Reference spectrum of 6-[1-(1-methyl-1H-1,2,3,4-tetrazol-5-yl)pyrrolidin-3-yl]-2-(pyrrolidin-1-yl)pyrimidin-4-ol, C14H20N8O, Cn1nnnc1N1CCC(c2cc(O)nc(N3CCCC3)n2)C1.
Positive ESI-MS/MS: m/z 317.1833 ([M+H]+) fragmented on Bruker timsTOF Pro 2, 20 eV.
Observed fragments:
# tall, above 30% of base peak
192.114 [C10H14N3O+] 206.124 233.140 [C12H17N4O+] 245.140 289.178 317.184 [C14H21N8O+]
# medium, 5-30%
231.124 [C12H15N4O+] 234.146
